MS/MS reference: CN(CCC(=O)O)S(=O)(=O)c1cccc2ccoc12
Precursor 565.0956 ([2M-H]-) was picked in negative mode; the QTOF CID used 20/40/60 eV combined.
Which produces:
30-100%: m/z 210.022
5-30%: m/z 146.059, 182.005
